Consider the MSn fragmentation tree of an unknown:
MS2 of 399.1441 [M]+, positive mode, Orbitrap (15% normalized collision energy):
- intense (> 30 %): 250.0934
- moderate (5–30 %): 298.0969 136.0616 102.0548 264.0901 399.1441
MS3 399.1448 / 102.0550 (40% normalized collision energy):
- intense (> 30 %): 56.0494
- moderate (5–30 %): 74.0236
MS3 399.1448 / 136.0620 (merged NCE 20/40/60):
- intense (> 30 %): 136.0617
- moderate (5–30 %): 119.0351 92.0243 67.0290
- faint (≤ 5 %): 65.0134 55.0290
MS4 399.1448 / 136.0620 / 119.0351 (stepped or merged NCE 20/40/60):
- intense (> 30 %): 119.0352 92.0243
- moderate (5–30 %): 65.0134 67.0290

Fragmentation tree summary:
C15H23N6O5S+, minus C11H15N5O3S gives C4H8NO2+
C15H23N6O5S+, minus C10H17NO5S gives C5H6N5+, minus H3N gives C5H3N4+
1. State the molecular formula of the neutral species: C15H23N6O5S+
2. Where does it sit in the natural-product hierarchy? Carbohydrates > Nucleosides
3. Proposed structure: C[S+](CCC(N)C(=O)O)CC1OC(n2cnc3c(N)ncnc32)C(O)C1O
4. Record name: S-adenosyl-L-methionine
